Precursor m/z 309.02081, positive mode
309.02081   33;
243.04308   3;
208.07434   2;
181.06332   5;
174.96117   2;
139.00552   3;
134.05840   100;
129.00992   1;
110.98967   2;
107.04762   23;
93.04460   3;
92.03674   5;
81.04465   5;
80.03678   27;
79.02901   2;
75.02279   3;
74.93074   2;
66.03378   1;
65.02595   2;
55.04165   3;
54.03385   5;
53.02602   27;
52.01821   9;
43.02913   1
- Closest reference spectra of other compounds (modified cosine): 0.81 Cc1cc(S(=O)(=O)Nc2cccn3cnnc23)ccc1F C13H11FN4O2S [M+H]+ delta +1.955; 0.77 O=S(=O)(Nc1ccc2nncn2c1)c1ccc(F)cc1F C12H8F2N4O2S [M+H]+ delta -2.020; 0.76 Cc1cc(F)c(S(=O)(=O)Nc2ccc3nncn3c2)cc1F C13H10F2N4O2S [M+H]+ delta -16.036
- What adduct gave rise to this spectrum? [M+H]+
- Enter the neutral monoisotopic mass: 308.0135
- What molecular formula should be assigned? C12H9ClN4O2S
- Unsaturation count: 10
- Annotated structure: O=S(=O)(Nc1cccn2ncnc12)c1ccc(Cl)cc1
- Which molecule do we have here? 4-CHLORO-N-{[1,2,4]TRIAZOLO[1,5-A]PYRIDIN-8-YL}BENZENE-1-SULFONAMIDE
- Instrument: Orbitrap ID-X, MSn scans merged into one pseudo-MS2
- CE: merged NCE 20/30/40/60
